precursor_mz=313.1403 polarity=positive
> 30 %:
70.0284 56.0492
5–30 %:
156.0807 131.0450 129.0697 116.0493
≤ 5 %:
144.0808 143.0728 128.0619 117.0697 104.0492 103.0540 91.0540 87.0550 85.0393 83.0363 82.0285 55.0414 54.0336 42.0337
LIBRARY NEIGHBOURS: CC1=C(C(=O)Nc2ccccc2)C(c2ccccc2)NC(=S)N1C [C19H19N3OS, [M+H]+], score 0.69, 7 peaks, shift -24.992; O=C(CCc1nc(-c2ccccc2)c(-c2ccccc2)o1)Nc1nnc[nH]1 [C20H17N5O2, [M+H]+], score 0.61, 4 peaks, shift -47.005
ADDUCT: [M+H]+
CANDIDATE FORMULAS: C15H16N6O2 (-1.4 ppm), C10H19F3N6S (-4.4 ppm), C17H25ClOS (+5.0 ppm); 20 CHNOPSFCl formulas within 5 ppm
FORMULA: C15H16N6O2
FRAGMENTS: 87.0550 C3H7N2O+, 85.0393 C3H5N2O+, 82.0285 C4H4NO+, 70.0284 C3H4NO+, 56.0492 C3H6N+, 42.0337 C2H4N+
SMILES: O=C1NCCN1C(=O)N1CC(n2cc(-c3ccccc3)nn2)C1
INSTRUMENT: Orbitrap ID-X
COLLISION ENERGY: NCE 60%
